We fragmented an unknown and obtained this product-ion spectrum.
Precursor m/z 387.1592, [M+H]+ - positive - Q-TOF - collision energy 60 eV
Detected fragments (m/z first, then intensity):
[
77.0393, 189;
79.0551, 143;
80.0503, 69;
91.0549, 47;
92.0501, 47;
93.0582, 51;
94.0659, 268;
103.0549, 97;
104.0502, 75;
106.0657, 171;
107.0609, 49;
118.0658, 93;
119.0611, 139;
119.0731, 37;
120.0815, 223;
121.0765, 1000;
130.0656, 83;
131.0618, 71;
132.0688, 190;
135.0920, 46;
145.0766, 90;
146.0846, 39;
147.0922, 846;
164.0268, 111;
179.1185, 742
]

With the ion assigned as [M+H]+, the free molecule has mass 387.1592 - 1.0073 = 386.1519.
Formula: C20H23ClN4O2, +2.5 ppm, RDBE 11 (one of 113 candidates at 10 ppm).
My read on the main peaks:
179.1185 C10H15N2O+, loss of C10H9ClN2O
147.0922 C9H11N2+, loss of C11H13ClN2O2
132.0688 C8H8N2+, loss of C12H16ClN2O2
121.0765 C7H9N2+, loss of C13H15ClN2O2
120.0815 C8H10N+, loss of C12H14ClN3O2
119.0611 C7H7N2+, loss of C13H17ClN2O2
106.0657 C7H8N+, loss of C13H16ClN3O2
94.0659 C6H8N+, loss of C14H16ClN3O2
77.0393 C6H5+, loss of C14H19ClN4O2; phenyl
Candidate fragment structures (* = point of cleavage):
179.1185 *C1CCCc2cn(CCOC)nc21
147.0922 *CCn1cc2c(n1)C(*)CCC2
132.0688 *Cn1cc2c(n1)C(*)CCC2
121.0765 *C1CCCc2cn(*)nc21
Structure: COCCn1cc2c(n1)C(NC(=O)Cc1c[nH]c3ccc(Cl)cc13)CCC2 (C20H23ClN4O2).
